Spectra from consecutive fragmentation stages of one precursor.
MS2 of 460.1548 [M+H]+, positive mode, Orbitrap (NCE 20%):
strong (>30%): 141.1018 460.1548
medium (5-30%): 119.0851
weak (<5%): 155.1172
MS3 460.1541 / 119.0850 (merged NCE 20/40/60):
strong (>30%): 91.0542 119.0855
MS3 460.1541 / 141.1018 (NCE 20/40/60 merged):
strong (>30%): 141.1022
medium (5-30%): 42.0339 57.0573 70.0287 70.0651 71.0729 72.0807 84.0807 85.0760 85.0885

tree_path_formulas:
C22H24ClFN5O3+, minus C15H11ClFN3O2 gives C7H13N2O+
Molecular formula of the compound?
C22H23ClFN5O3
Proposed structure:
COc1cc2ncnc(Nc3cccc(Cl)c3F)c2cc1OC(=O)N1CCN(C)CC1C
